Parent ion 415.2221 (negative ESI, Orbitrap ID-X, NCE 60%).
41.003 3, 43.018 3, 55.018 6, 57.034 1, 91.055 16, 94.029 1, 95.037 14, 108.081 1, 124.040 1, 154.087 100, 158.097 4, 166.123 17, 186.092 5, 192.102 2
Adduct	[M-H]-
Neutral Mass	416.2311
Formula	C23H32N2O5
Fragments	166.123 C10H16NO-; 154.087 C8H12NO2-; 95.037 C5H5NO-; 91.055 C7H7-; 55.018 C3H3O-
Class	Carboxylic acids and derivatives / Amino acids, peptides, and analogues
Name	Ramipril (Altace)
Smiles	C1C2CCCC2N(C(=O)C(C)NC(CCc2ccccc2)C(=O)OCC)C1C(=O)O
